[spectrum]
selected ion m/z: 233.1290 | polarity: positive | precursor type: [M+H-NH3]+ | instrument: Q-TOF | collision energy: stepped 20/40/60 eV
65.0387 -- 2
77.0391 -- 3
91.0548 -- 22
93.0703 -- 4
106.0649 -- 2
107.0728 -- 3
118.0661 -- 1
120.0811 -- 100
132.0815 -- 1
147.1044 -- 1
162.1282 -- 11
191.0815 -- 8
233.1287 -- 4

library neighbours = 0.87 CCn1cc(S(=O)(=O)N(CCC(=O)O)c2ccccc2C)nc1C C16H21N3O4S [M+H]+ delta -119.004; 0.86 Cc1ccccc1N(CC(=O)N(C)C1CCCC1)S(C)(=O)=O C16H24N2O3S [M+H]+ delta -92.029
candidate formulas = C13H19N3O2 (+2.2 ppm), C10H20FN3O3 (-2.4 ppm), C11H24NO3P (-4.4 ppm), C12H24ClNO2 (-5.2 ppm), C8H20ClN7 (+5.6 ppm)
formula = C13H19N3O2
rdbe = 6
groups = amide, imide, aniline nitrogen, urea, benzene ring
smiles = Cc1ccccc1N(CC(=O)NC(N)=O)C(C)C
name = {2-[(2-methylphenyl)(propan-2-yl)amino]acetyl}urea
